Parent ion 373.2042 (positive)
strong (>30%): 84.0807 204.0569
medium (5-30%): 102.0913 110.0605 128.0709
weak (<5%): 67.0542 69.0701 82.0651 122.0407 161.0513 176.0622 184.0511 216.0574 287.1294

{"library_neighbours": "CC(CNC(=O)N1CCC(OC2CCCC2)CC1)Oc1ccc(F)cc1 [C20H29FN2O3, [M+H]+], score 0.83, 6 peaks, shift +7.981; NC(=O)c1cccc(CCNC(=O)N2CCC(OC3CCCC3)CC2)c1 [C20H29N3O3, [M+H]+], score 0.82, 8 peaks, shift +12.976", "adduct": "[M+H]+", "formula": "C20H25FN4O2", "precursor_ion": "C20H26FN4O2+", "smiles": "O=C(Nc1cnn(-c2ccccc2F)c1)N1CCC(OC2CCCC2)CC1", "instrument": "Bruker timsTOF Pro 2", "collision_energy": "40 eV", "ccs": "200.5"}
